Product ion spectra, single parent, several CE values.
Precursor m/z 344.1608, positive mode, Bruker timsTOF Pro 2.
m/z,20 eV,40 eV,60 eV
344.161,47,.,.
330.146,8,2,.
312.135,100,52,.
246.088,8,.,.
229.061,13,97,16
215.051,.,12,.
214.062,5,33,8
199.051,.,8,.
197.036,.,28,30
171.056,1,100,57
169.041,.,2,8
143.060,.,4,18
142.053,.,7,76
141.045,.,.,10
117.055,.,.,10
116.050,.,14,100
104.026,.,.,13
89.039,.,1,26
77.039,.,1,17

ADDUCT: [M+H]+
FRAGMENTS: 312.135 C17H18N3O3+; 229.061 C12H9N2O3+; 214.062 C11H8N3O2+; 197.036 C11H5N2O2+; 171.056 C10H7N2O+; 142.053 C9H6N2+; 141.045 C9H5N2+; 77.039 C6H5+
FORMULA: C18H21N3O4
SMILES: c1(-n2nc(C(=O)OC)cc2C(=O)NC(C)C2CCCO2)ccccc1
